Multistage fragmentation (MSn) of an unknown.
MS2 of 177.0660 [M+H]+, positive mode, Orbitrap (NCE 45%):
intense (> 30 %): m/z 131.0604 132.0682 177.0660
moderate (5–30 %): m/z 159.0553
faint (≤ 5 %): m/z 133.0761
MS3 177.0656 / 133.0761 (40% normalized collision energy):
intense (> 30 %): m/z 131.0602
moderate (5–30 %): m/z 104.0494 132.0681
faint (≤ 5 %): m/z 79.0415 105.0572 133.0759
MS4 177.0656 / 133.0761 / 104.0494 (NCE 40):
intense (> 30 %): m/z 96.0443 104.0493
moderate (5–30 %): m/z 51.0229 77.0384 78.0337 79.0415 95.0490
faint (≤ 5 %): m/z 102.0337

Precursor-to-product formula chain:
C9H9N2O2+, minus CO2 gives C8H9N2+, minus CH3N gives C7H6N+
FORMULA: C9H8N2O2
SMILES: O=C(O)Cc1c[nH]c2cnccc12
